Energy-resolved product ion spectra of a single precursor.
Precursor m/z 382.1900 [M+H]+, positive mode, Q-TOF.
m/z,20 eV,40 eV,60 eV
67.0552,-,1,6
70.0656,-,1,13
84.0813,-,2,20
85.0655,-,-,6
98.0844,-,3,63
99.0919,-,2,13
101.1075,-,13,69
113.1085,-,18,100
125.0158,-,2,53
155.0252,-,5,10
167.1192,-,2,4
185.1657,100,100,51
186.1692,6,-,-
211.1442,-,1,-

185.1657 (C10H21N2O+) rules the low-energy spectrum, and 113.1085 (C6H13N2+) rules the high-energy one.
Assigned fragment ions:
185.1657 C10H21N2O+; 155.0252 C8H8ClO+; 125.0158 C7H6Cl+; 113.1085 C6H13N2+; 101.1075 C5H13N2+; 99.0919 C5H11N2+; 98.0844 C5H10N2+; 84.0813 C5H10N+
Predicted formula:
C19H28ClN3O3
Predicted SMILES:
COc1ccc(Cl)cc1CNC(=O)N1CCN(C2CCOCC2)CC1C
